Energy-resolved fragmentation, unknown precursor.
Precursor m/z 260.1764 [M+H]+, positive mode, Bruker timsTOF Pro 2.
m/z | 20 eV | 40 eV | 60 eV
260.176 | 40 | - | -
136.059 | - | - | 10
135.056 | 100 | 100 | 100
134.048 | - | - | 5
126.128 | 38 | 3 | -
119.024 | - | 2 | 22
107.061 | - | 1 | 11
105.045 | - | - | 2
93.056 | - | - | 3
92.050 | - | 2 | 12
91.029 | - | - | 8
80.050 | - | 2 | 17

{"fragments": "135.056 C7H7N2O+, 126.128 C8H16N+, 119.024 C6H3N2O+, 107.061 C6H7N2+, 92.050 C6H6N+, 80.050 C5H6N+", "formula": "C15H21N3O", "smiles": "Cc1ccc(NC(=O)N2CCC(C3CCC3)C2)cn1"}
